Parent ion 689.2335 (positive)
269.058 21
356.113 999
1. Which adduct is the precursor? [2M+Na]+
2. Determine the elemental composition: C18H15N5O2
3. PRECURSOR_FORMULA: C36H30N10NaO4+
4. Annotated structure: CN1C(=O)CN(C(=O)c2cc(-n3cccn3)ccn2)c2ccccc21
5. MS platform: Bruker timsTOF Pro 2
6. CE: 40 eV
7. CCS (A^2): 247.3
